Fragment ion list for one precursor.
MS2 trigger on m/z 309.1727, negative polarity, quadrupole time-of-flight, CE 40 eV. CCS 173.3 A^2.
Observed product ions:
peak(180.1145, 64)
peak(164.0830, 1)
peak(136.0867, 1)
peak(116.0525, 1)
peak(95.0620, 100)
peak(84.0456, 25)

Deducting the [M-H]- adduct from the precursor gives 309.1727 + 1.0073 = 310.1800 Da.
formula_candidates=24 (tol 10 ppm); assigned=C18H22N4O; error=+2.0 ppm; rdbe=10
Can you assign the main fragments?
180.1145 C9H14N3O-, loss of C9H7N
95.0620 C5H7N2-, loss of C13H14N2O
84.0456 C4H6NO-, loss of C14H15N3
Structural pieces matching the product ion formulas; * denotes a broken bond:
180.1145 *CC(=O)NC(C)c1cnn(C)c1C
95.0620 *c1cnn(C)c1C
84.0456 *CC(=O)NC(*)C
Spectrum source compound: Cc1c(C(C)NC(=O)CCc2c[nH]c3ccccc23)cnn1C, C18H22N4O.
